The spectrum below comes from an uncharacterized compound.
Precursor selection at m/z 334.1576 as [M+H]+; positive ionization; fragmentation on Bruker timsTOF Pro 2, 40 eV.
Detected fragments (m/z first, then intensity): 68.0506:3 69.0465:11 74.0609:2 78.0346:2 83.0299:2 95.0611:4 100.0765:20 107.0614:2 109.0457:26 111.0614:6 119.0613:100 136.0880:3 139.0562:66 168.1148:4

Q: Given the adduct [M+H]+, what is the neutral mass? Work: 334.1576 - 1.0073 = 333.1503 Da.
Accurate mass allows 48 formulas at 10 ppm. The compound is C17H20FN3O3 (+4.4 ppm, 9 rings plus double bonds).
Diagnostic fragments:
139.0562 C8H8FO+, loss of C9H13N3O2
111.0614 C7H8F+, loss of C10H13N3O3
109.0457 C7H6F+, loss of C10H15N3O3; fluorobenzyl
100.0765 C5H10NO+, loss of C12H11FN2O2
69.0465 C3H5N2+, loss of C14H16FNO3
68.0506 C4H6N+, loss of C13H15FN2O3
Fragment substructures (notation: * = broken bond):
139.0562 *Cc1cc(F)ccc1OC
111.0614 *Cc1cc(F)ccc1*
109.0457 *Cc1cc(F)ccc1*
100.0765 *C1CC(OC)CN1*
Note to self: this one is COc1ccc(F)cc1CC(=O)N1CC(OC)CC1c1ncc[nH]1, C17H20FN3O3.
Stereochemistry: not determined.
